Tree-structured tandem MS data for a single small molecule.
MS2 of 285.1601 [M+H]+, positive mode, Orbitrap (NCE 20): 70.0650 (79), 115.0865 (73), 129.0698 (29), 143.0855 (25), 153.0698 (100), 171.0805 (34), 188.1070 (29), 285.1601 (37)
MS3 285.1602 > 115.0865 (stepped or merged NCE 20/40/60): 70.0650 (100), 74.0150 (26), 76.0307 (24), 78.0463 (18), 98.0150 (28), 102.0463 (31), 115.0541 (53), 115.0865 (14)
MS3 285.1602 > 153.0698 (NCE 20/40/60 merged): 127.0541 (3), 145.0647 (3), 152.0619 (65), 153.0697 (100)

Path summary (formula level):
C17H21N2O2+ -(C12H10O)-> C5H11N2O+
C17H21N2O2+ -(C5H12N2O2)-> C12H9+
FORMULA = C17H20N2O2
SMILES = C#CCOC1Cc2ccccc2C1NC(=O)C1CCCN1
